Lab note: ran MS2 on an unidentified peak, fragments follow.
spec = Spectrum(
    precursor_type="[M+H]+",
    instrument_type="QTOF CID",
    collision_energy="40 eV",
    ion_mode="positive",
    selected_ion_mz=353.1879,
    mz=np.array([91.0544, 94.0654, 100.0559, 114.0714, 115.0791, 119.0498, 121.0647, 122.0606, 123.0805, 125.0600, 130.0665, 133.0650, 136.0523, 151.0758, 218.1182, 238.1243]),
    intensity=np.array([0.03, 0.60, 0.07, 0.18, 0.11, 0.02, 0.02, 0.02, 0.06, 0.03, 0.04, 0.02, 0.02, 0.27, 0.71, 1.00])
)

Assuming [M+H]+, what neutral mass results? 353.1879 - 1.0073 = 352.1806 Da.
Of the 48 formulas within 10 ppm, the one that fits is C18H25FN2O4 (+2.2 ppm, RDBE 7).
The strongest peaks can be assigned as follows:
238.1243 C13H17FNO2+, loss of C5H9NO2
151.0758 C9H11O2+, loss of C9H15FN2O2
115.0791 C6H10FN+, loss of C12H16NO4
114.0714 C6H9FN+, loss of C12H17NO4
94.0654 C6H8N+, loss of C12H18FNO4
Each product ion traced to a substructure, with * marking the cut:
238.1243 *C1CC(F)CN1CCOc1cccc(OC)c1
151.0758 *CCOc1cccc(OC)c1
115.0791 *CCN1CC(F)CC1*
114.0714 *CCN1CC(F)CC1*
This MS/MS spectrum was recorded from COc1cccc(OCCN2CC(F)CC2C(=O)N2CCOCC2)c1, which has the formula C18H25FN2O4.
